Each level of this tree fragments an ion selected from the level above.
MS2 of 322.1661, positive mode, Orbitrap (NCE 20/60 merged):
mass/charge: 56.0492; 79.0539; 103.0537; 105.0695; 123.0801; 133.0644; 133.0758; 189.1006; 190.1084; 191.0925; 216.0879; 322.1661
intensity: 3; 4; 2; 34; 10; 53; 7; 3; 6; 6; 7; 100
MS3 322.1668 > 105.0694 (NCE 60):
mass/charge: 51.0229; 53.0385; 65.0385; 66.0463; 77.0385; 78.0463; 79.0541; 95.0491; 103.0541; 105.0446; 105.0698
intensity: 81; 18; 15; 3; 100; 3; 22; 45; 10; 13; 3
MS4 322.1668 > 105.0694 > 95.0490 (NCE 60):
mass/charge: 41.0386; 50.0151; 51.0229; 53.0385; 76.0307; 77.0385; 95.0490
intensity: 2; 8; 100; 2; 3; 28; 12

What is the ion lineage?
C18H20N5O+ -(C10H11N5O)-> C8H9+
Ion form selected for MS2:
[M+H]+
Which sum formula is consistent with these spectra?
C18H19N5O
Which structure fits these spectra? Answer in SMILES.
Cc1ccc(C)c(C(=O)Nc2cnc(-n3nc(C)cc3C)nc2)c1
